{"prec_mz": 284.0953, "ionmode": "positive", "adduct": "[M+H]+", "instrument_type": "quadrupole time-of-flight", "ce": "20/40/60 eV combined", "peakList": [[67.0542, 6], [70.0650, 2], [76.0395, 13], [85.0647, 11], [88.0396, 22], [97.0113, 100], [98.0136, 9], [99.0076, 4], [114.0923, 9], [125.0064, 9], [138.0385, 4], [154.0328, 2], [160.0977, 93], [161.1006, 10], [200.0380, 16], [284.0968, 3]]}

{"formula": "C13H17NO4S", "smiles": "O=C(O)CN(C(=O)Cc1cccs1)C1CCOCC1", "name": "2-[N-(oxan-4-yl)-2-(thiophen-2-yl)acetamido]acetic acid"}
